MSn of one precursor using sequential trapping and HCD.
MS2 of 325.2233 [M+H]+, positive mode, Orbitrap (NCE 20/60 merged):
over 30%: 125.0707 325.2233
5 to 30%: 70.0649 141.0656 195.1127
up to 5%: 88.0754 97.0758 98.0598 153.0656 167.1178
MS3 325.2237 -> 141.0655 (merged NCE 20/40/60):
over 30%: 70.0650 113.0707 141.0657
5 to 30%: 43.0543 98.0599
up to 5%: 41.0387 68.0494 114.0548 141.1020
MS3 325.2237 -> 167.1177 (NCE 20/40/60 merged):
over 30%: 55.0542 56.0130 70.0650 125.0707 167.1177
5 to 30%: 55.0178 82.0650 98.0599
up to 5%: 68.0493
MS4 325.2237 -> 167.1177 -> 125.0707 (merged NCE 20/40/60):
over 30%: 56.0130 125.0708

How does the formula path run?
C16H29N4O3+ -(C10H20N2O)-> C6H9N2O2+
C16H29N4O3+ -(C7H14N2O2)-> C9H15N2O+ -(C3H6)-> C6H9N2O+
{"formula": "C16H28N4O3", "smiles": "O=C1C2CCCN2C(=O)N1CCCCN1CCN(CCO)CC1"}
